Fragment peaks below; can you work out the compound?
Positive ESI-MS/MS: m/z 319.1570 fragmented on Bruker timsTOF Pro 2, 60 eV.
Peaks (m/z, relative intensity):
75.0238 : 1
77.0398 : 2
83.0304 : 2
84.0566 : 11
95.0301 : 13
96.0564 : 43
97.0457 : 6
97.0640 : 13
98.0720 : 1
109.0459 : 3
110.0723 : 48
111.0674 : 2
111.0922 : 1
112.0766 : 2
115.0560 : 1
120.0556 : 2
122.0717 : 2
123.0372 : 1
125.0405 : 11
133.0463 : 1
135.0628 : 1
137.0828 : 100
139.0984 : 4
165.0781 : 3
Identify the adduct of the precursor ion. [M+H]+
Determine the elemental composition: C16H19FN4O2
Which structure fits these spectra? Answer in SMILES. Cc1nnc2n1CCN(C(=O)CCCOc1ccc(F)cc1)C2
